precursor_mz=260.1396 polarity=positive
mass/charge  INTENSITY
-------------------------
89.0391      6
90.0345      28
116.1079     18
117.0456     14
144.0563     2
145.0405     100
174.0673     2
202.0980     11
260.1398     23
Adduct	[M+H]+
Formula	C14H17N3O2
Rdbe	8
Groups	amide; benzene ring; pyrazole
Smiles	CC1COCCCN1C(=O)c1n[nH]c2ccccc12
Instrument	Bruker timsTOF Pro 2
Collision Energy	stepped 20/40/60 eV
Ccs	156.7
